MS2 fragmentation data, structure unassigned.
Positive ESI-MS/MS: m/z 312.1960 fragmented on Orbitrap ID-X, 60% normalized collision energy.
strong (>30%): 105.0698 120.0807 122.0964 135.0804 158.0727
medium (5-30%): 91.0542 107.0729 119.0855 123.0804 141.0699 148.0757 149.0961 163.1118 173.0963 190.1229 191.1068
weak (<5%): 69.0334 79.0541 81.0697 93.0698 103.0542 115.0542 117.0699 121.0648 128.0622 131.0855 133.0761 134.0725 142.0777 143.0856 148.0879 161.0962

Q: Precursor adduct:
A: [M+H]+
Q: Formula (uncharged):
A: C20H25NO2
Q: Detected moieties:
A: amide; methoxy; benzene ring
Q: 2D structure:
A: COc1ccc(CCCC(=O)Nc2cc(C)ccc2C)cc1C
Q: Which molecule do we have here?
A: N-(2,5-dimethylphenyl)-4-(4-methoxy-3-methylphenyl)butanamide
